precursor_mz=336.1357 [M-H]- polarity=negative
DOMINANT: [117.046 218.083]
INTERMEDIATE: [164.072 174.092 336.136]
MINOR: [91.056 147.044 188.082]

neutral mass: 337.1426
candidate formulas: C19H19N3O3 (+1.0 ppm), C15H25ClFNO4 (-7.8 ppm), C11H20FN5O6 (+9.5 ppm); 50 CHNOPSFCl formulas within 10 ppm
formula: C19H19N3O3
fragments: 218.083 C12H12NO3-; 174.092 C11H12NO-; 117.046 C7H5N2-
name: (2R)-2-[3-(1H-1,3-benzodiazol-1-yl)propanamido]-3-phenylpropanoic acid
smiles: O=C(CCn1cnc2ccccc21)NC(Cc1ccccc1)C(=O)O
instrument: Bruker timsTOF Pro 2
collision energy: 20 eV
ccs: 185.8
